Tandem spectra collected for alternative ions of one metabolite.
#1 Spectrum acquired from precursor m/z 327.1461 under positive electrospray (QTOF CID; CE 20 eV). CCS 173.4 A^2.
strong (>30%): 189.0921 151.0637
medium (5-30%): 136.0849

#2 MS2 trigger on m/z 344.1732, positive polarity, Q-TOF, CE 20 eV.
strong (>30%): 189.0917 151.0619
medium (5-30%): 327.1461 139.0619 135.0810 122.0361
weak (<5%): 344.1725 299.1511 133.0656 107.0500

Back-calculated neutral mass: 343.1654 from 327.1461 as [M+H-NH3]+, 343.1659 from 344.1732 as [M+H]+.
Question: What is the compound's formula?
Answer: C17H21N5O3
Question: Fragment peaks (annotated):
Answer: from the [M+H]+ precursor, 327.1461 C17H19N4O3+, 189.0917 C12H13O2+, 151.0619 C6H7N4O+, 139.0619 C5H7N4O+, 135.0810 C9H11O+
Question: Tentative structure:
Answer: CCOc1ccc(CC(CNC(=O)c2nccnc2N)C(N)=O)cc1
